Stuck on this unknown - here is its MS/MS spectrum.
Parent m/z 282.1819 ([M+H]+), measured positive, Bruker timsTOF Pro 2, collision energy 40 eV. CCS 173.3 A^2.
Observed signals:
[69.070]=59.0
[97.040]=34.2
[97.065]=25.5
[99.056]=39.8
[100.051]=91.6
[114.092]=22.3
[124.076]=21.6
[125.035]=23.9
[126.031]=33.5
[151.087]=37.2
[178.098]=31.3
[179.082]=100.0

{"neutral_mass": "281.1739", "precursor_ion": "C14H24N3O3+", "fragments": "179.082 C9H11N2O2+; 151.087 C8H11N2O+; 100.051 C3H6N3O+; 99.056 C4H7N2O+; 69.070 C5H9+", "formula": "C14H23N3O3", "rdbe": "5", "groups": "amide, alcohol", "smiles": "CC(C)C(O)Cc1nc(CC(=O)NC2CCCC2)no1"}
